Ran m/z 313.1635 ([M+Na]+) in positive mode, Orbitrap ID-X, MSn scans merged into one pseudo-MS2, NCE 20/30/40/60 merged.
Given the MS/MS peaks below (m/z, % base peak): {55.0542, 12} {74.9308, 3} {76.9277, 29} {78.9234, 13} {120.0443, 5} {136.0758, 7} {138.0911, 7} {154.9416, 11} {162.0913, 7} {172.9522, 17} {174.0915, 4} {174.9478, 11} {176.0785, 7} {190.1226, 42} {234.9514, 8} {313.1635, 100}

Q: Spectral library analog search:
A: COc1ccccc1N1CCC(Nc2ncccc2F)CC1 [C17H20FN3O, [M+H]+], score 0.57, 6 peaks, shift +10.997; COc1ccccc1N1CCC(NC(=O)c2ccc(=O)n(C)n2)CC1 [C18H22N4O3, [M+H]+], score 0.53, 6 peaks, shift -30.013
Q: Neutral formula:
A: C15H22N4O2
Q: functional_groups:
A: amide, pyrazole
Q: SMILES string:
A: Cc1noc(C)c1C(C)(C)NC(=O)c1cnn(C(C)C)c1
